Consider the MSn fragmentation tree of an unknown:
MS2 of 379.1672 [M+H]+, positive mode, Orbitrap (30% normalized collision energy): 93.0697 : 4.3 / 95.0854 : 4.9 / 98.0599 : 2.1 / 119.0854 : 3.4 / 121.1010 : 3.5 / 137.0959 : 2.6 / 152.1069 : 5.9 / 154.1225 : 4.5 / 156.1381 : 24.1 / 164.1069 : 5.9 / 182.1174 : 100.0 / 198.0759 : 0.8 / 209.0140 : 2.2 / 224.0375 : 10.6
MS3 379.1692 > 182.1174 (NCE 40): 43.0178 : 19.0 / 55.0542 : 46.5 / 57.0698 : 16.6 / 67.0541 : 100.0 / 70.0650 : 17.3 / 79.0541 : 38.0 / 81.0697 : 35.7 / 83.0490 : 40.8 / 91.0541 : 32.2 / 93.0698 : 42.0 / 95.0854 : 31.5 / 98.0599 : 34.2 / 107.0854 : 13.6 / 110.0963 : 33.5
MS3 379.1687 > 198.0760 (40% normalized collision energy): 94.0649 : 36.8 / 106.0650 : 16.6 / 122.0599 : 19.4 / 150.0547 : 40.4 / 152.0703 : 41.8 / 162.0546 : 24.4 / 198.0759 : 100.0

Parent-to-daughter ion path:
C19H27N2O4S+ -(C9H11NO2S)-> C10H16NO2+
- Which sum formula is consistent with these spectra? C19H26N2O4S
- Structure, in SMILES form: CSc1cc2c(cc1NC(=O)N1CCC(C3CCOCC3)C1)OCCO2
